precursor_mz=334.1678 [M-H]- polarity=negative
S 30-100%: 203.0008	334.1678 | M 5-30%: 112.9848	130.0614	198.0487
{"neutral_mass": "335.1764", "formula": "C18H26ClN3O", "smiles": "CCN(CCO)CCCC(C)Nc1ccnc2cc(Cl)ccc12", "name": "Hydroxychloroquine", "instrument": "Orbitrap ID-X", "collision_energy": "NCE 20"}
